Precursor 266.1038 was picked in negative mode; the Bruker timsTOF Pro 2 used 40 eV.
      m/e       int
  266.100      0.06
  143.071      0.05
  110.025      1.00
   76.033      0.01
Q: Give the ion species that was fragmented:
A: [M-H]-
Q: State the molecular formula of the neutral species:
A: C13H17NO5
Q: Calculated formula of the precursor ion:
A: C13H16NO5-
Q: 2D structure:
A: O=C(NCC(C(=O)O)C1CCOCC1)c1ccco1
